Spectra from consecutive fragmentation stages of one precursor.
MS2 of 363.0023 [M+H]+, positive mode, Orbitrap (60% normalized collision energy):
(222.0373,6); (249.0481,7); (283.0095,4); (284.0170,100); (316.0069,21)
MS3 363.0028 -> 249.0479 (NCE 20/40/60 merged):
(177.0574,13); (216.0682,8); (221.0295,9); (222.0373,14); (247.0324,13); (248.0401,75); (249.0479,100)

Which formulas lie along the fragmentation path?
C16H12ClN2O2S2+ -(CH3ClO2S)-> C15H9N2S+
- What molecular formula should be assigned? C16H11ClN2O2S2
- Which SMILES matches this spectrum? c12cc(S(C)(=O)=O)ccc1n1cc(-c3ccc(Cl)cc3)nc1s2
